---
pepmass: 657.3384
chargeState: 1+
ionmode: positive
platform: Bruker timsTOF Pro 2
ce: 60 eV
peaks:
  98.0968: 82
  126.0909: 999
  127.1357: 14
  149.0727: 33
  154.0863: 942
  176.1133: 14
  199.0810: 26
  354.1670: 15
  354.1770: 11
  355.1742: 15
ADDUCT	[2M+H]+
FORMULA	C16H20N6O2
SMILES	Cn1nnnc1-c1cccc(NC(=O)CN2CCCCCC2=O)c1
